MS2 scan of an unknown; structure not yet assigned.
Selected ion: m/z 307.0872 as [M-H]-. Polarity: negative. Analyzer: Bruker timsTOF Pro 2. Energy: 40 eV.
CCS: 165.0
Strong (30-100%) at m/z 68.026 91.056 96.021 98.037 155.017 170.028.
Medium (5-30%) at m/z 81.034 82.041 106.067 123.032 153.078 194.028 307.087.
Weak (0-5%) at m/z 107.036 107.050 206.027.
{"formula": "C13H16N4O3S", "smiles": "Cc1ccccc1S(=O)(=O)NC1CCOC1c1ncn[nH]1"}
